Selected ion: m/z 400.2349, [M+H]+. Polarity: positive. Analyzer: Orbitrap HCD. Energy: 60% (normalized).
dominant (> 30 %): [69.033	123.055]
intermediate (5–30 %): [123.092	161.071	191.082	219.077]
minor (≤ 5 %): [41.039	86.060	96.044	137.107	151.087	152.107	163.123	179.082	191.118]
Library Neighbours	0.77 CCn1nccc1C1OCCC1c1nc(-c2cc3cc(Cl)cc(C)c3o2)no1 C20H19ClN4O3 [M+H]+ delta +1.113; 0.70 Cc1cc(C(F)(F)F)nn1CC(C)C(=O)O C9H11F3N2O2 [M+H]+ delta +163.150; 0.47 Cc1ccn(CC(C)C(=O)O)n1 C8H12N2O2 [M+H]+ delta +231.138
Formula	C21H29N5O3
Fragments	161.071 C9H9N2O+; 123.055 C6H7N2O+; 69.033 C4H5O+
Name	N-[6-({METHYL[3-(1,3,5-TRIMETHYL-1H-PYRAZOL-4-YL)PROPYL]CARBAMOYL}METHOXY)PYRIDIN-3-YL]CYCLOPROPANECARBOXAMIDE
Smiles	C1(C(=O)Nc2ccc(OCC(=O)N(C)CCCc3c(C)nn(C)c3C)nc2)CC1
